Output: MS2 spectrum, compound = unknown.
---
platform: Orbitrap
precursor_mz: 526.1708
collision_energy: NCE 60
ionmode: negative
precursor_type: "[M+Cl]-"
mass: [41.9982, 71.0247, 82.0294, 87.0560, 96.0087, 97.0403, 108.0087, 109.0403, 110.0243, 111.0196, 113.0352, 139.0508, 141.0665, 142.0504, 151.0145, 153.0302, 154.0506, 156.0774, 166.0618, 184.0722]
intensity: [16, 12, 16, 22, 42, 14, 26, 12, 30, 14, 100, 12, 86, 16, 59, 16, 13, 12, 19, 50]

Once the [M+Cl]- adduct is accounted for, M = 526.1708 - 34.9694 = 491.2014 Da.
With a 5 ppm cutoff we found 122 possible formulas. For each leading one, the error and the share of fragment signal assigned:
C22H29N5O8 -0.4 ppm, 100%
C18H25F4N9O3 -0.5 ppm, 100%
C17H30ClN9O6 +1.3 ppm, 100%
C28H27F2N3O3 -1.3 ppm, 100%
Equal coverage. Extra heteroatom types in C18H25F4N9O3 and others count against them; C22H29N5O8 stands (-0.4 ppm, RDBE 11).
Interpreting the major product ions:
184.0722 C7H10N3O3-, loss of C15H19ClN2O5
151.0145 C6H3N2O3-, loss of C16H26ClN3O5
141.0665 C6H9N2O2-, loss of C16H20ClN3O6
113.0352 C4H5N2O2-, loss of C18H24ClN3O6
96.0087 C4H2NO2-, loss of C18H27ClN4O6
Parts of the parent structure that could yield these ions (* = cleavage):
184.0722 *NC(=O)C(C)NC(=O)C(C)NC(*)=O
151.0145 *C(=O)C=CC(=O)N(*)CC(N)=O
Result: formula C22H29N5O8, SMILES CCOC(=O)C=CC(=O)N(CC(N)=O)NC(=O)C(C)NC(=O)C(C)NC(=O)OCc1ccccc1
